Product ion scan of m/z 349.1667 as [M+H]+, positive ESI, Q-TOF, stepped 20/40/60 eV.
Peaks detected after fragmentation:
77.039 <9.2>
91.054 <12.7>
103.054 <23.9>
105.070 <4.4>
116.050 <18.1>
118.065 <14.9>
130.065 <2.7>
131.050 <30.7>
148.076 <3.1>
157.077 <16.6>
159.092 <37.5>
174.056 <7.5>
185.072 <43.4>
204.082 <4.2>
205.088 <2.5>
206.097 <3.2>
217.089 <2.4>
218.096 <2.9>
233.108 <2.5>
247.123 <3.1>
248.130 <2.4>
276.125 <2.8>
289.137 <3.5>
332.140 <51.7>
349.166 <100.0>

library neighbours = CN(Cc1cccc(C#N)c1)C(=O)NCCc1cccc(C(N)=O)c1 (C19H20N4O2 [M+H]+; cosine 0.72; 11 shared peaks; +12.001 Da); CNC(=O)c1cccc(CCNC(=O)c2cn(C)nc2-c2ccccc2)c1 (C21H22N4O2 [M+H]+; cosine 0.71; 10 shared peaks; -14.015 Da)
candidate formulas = C20H20N4O2 (+2.3 ppm), C12H21F5N4O2 (+2.7 ppm), C12H25ClN8S (-4.9 ppm), C14H24F4O5 (+9.9 ppm); 61 CHNOPSFCl formulas within 10 ppm
formula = C20H20N4O2
precursor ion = C20H21N4O2+
fragments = 332.140 C20H18N3O2+; 185.072 C11H9N2O+; 159.092 C10H11N2+
neutral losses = H3N (ammonia) to 332.140
groups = amide, benzene ring, imidazole
smiles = Cc1ncc(C(=O)NCCc2cccc(C(N)=O)c2)n1-c1ccccc1
